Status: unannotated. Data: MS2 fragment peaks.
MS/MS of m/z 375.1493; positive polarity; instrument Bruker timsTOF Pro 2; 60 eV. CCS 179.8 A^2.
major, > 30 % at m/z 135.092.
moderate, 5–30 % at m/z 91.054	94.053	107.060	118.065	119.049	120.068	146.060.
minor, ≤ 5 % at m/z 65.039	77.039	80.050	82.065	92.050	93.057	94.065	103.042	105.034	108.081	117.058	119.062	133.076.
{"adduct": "[M+H]+", "formula": "C18H22N4O3S", "smiles": "COc1ccc(CN(Cc2cn3c(n2)CCCC3)S(C)(=O)=O)cc1C#N"}
